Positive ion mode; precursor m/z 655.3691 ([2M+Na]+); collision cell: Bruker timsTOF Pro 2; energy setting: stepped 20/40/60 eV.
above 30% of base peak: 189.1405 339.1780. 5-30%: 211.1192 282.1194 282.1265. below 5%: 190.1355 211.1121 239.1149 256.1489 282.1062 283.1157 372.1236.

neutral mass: 316.1899
formula: C17H24N4O2
smiles: CC(C(=O)NC(=O)NC1CC1)N1CCC(Nc2ccccc2)C1
